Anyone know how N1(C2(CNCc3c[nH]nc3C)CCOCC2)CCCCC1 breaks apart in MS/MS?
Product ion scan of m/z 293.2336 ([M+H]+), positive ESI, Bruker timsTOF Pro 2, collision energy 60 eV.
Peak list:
* {68.0502, 68}
* {77.0393, 44}
* {79.0554, 49}
* {86.0974, 217}
* {95.0611, 1000}
* {97.0657, 89}
* {98.0972, 38}
* {136.1129, 43}
CCS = 169.2
